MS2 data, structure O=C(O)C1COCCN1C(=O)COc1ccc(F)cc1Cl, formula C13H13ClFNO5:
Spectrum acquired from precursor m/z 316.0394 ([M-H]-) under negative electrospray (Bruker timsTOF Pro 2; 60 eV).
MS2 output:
strong (>30%): 144.986 [C6H3ClFO-]
medium (5-30%): 89.003 [C6HO-] 109.009 [C6H2FO-]
CCS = 168.6
